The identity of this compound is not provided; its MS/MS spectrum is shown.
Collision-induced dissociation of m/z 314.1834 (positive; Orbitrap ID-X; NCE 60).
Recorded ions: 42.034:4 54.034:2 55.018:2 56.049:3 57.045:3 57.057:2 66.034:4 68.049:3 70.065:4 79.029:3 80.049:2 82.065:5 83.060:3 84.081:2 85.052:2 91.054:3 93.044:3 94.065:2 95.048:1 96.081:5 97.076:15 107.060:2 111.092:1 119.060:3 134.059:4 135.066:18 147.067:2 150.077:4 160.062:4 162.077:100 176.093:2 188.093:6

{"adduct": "[M+H]+", "formula": "C14H19N9", "smiles": "Cc1nnc2ccc(N3CC(N(C)CCn4ccnn4)C3)nn12", "name": "N-methyl-1-{3-methyl-[1,2,4]triazolo[4,3-b]pyridazin-6-yl}-N-[2-(1H-1,2,3-triazol-1-yl)ethyl]azetidin-3-amine"}
